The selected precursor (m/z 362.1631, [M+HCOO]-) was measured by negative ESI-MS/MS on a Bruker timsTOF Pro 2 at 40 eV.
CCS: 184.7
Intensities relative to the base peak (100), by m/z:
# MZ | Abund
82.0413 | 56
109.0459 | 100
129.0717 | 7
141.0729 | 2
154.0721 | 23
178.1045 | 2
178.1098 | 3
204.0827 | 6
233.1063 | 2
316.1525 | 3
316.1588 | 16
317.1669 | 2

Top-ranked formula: C16H20FN5O. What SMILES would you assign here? CC1CCc2c(F)cccc2C1NC(=O)NCc1ncnn1C. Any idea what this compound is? 1-(5-fluoro-2-methyl-1,2,3,4-tetrahydronaphthalen-1-yl)-3-[(1-methyl-1H-1,2,4-triazol-5-yl)methyl]urea.
